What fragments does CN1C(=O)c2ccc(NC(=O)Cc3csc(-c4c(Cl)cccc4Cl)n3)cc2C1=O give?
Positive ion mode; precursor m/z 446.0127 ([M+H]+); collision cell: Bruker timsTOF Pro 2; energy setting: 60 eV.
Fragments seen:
70.9951,100; 120.0450,7 (C7H6NO+); 148.0395,9 (C8H6NO2+); 171.9720,54; 177.0664,23 (C9H9N2O2+)
206.9906,5; 241.9596,32 (C10H6Cl2NS+)
CCS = 207.8
